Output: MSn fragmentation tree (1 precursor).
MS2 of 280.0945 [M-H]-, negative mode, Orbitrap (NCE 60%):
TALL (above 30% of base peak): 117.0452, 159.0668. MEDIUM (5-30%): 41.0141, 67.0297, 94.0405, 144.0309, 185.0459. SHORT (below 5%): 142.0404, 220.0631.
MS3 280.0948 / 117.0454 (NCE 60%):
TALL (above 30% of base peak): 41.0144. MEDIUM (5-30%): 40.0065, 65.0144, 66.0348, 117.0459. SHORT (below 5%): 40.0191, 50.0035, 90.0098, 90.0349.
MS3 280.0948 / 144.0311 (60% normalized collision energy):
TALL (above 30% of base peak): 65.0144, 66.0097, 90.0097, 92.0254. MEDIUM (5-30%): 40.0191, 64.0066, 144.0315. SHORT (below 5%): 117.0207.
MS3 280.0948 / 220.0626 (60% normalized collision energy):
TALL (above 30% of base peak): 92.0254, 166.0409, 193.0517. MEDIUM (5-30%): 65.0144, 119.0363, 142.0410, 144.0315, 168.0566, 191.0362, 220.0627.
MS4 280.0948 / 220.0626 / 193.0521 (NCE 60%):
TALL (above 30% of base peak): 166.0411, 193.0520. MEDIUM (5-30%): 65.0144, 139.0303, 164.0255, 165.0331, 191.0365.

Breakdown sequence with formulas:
C13H10N7O-, minus CH4N2O gives C12H6N5-, minus CHN gives C11H5N4-
Formula: C13H11N7O
Smiles: Nc1nccnc1C(=O)Nc1ccccc1-c1ncn[nH]1
